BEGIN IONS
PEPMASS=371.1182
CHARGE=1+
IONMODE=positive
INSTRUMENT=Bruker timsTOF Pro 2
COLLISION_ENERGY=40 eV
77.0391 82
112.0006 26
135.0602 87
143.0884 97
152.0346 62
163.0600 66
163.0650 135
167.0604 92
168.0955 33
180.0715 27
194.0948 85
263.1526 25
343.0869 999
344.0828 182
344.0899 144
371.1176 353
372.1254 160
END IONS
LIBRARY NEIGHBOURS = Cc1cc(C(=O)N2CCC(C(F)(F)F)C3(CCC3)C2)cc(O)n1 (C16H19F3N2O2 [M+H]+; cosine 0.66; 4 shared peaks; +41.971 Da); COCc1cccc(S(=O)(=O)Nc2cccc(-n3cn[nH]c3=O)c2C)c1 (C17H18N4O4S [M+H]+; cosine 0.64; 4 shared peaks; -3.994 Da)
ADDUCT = [M+Na]+
NEUTRAL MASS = 348.1285
CANDIDATE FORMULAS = C18H18F2N2O3 (+1.2 ppm), C15H23Cl2FN4 (+1.7 ppm), C23H21ClO (+2.5 ppm), C11H21FN8S2 (-7.1 ppm), C17H26Cl2O3 (+8.8 ppm); 84 CHNOPSFCl formulas within 10 ppm
FORMULA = C18H18F2N2O3
NEUTRAL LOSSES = C2H4 (ethylene) to 343.0869
DIAGNOSTIC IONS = 77.0391 = phenyl
SMILES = O=C(NCCNC(=O)C1(c2ccc(F)cc2F)CCC1)c1ccco1
NAME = N-(2-{[1-(2,4-difluorophenyl)cyclobutyl]formamido}ethyl)furan-2-carboxamide
